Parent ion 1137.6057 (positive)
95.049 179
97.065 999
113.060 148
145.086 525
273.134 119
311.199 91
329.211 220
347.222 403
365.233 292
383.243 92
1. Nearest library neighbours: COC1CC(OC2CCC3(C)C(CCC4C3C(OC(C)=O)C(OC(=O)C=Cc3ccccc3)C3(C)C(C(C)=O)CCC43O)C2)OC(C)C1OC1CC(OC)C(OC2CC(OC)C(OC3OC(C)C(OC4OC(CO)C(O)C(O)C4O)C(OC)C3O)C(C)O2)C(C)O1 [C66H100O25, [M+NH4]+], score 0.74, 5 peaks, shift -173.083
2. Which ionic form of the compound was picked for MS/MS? [M+H]+
3. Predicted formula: C55H92O24
4. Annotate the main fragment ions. 383.243 C21H35O6+; 365.233 C21H33O5+; 347.222 C21H31O4+; 329.211 C21H29O3+
5. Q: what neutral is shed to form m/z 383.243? C34H58O18
6. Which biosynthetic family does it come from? Terpenoids > Steroids
7. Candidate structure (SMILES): COC1CC(OC2CCC3(C)C(=CCC4(O)C3C(O)C(O)C3(C)C(C(C)O)CCC43O)C2)OC(C)C1OC1CC(OC)C(OC2CC(OC)C(OC3OC(C)C(OC4OC(CO)C(O)C(O)C4O)C(OC)C3O)C(C)O2)C(C)O1
8. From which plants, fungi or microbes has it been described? Hoya carnosa
9. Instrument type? Orbitrap ID-X
10. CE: 20% (normalized)
